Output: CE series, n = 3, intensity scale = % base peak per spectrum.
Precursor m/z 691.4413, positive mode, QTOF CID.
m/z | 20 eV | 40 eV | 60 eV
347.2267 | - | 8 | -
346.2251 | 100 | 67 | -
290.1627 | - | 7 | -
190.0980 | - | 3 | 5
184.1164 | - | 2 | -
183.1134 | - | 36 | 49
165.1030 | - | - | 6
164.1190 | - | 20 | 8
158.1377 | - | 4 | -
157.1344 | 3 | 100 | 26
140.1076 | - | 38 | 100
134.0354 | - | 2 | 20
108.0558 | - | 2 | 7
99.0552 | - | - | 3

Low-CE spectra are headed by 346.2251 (C18H28N5O2+); high-CE spectra are headed by 140.1076 (C8H14NO+).
- Name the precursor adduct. [2M+H]+
- Suggest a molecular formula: C18H27N5O2
- Top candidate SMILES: CC(C)(C)n1cc(C#N)cc1NC(=O)NCCN1CCCCCC1=O
